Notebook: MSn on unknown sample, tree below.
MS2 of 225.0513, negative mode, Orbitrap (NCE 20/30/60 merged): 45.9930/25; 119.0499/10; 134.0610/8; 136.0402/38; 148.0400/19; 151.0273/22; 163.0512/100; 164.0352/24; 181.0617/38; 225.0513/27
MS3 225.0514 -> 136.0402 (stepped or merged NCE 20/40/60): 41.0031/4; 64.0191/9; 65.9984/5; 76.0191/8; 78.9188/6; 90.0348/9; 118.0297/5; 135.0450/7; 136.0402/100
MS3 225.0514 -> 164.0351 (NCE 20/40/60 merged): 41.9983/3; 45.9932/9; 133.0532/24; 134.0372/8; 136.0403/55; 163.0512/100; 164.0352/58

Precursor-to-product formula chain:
C9H9N2O5- -(C2H3NO3)-> C7H6NO2-
C9H9N2O5- -(CH3NO2)-> C8H6NO3-
Question: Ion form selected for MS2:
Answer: [M-H]-
Question: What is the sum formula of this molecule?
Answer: C9H10N2O5
Question: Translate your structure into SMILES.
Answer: NC(Cc1ccc(O)c([N+](=O)[O-])c1)C(=O)O
Question: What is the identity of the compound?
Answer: 3-Nitro-L-tyrosine
